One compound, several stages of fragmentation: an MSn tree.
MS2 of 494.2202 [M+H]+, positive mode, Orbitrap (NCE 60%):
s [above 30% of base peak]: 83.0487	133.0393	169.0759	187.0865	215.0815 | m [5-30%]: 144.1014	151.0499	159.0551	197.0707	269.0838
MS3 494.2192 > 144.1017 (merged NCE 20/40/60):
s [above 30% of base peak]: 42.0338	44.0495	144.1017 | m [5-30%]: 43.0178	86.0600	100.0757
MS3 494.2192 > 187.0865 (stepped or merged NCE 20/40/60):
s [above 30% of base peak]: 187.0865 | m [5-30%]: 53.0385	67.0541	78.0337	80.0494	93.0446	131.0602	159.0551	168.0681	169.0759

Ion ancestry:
C26H29FN5O4+ -(C19H15FN4O2)-> C7H14NO2+
C26H29FN5O4+ -(C15H18FN3O3)-> C11H11N2O+
formula: C26H28FN5O4
smiles: O=C(C1CCN(c2ncccc2-c2nc(-c3cccc(F)c3)no2)CC1)N1CCC2(CC1)OCCO2
